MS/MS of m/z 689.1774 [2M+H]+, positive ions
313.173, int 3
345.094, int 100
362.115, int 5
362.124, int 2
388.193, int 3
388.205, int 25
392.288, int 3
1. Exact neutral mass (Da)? 344.0842
2. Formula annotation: C14H17FN2O5S
3. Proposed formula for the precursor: C28H35F2N4O10S2+
4. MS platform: Bruker timsTOF Pro 2
5. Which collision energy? 20 eV
6. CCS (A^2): 253.5
